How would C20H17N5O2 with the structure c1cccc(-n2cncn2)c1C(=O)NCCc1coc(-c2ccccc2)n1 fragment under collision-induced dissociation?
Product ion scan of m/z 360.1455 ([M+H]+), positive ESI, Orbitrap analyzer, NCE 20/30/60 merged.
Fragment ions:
<69.0334, 5>
<90.0337, 13> C6H4N+
<92.0494, 4> C6H6N+
<104.0494, 5> C7H6N+
<145.0397, 9>
<172.0507, 100> C9H6N3O+
<172.0759, 21> C11H10NO+
<360.1455, 9> C20H18N5O2+
